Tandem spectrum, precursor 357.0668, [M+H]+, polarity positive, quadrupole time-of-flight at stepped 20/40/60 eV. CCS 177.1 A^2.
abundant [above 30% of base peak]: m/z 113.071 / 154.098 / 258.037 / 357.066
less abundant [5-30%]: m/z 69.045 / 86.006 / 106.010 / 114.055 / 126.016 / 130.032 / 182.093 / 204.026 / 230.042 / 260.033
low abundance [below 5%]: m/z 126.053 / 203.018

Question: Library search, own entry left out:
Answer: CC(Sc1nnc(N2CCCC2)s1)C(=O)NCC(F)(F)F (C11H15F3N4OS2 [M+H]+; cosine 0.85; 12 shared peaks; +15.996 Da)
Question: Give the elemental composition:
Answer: C11H15F3N4O2S2
Question: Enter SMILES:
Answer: CC(Sc1nnc(N2CCOCC2)s1)C(=O)NCC(F)(F)F
